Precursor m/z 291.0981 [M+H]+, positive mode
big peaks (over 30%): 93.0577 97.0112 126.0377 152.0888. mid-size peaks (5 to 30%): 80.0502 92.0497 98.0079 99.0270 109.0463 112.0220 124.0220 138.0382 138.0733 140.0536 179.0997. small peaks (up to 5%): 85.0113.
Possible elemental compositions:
C12H16F2N2O2S (+2.6 ppm), C7H12ClFN10 (-3.7 ppm), C9H20F2N2O2S2 (-9.0 ppm); 44 CHNOPSFCl formulas within 10 ppm
From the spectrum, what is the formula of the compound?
C12H16F2N2O2S
Assign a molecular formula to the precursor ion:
C12H17F2N2O2S+
Annotate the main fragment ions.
152.0888 C6H12F2NO+, 138.0733 C5H10F2NO+, 126.0377 C6H8NS+, 97.0112 C5H5S+, 93.0577 C6H7N+
Proposed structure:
O=C1CN(CCOCC(F)F)CCN1c1cccs1
Instrument:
Bruker timsTOF Pro 2
Collision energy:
40 eV
Collision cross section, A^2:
162.9
